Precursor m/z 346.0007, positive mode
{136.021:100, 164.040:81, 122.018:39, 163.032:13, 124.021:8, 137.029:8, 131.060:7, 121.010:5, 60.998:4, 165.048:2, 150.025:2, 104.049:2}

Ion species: [M+H]+. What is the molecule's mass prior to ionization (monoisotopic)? 344.9935. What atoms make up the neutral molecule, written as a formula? C15H12BrN3S. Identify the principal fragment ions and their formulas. 164.040 C8H8N2S+; 163.032 C8H7N2S+. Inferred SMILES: c1cc(C=NN=c2sc3ccccc3n2C)ccc1Br. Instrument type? Orbitrap ID-X. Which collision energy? NCE 60%.
